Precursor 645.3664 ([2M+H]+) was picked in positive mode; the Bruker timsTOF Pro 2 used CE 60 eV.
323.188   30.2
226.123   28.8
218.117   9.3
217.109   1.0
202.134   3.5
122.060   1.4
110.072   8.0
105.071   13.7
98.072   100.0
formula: C19H22N4O
fragments: 323.188 C19H23N4O+, 226.123 C15H16NO+, 110.072 C5H8N3+, 105.071 C8H9+, 98.072 C4H8N3+
groups: aniline nitrogen; benzene ring
smiles: Cc1cccc(COc2cccc(NCc3nnc(C)n3C)c2)c1
name: N-[(4,5-dimethyl-4H-1,2,4-triazol-3-yl)methyl]-3-[(3-methylphenyl)methoxy]aniline
